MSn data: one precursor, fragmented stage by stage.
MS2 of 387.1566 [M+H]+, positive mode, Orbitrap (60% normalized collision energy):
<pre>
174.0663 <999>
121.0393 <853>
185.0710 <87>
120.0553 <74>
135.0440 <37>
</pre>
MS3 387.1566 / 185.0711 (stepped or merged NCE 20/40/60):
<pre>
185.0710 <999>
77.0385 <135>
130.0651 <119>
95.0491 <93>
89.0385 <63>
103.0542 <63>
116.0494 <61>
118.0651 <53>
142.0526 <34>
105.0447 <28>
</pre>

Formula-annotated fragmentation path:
C21H19N6O2+, minus C10H10N4O gives C11H9N2O+
1. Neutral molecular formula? C21H18N6O2
2. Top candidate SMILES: c1cc(-c2noc(C3CN(C(=O)c4cnn(-c5ccccc5)c4C)C3)n2)ccn1
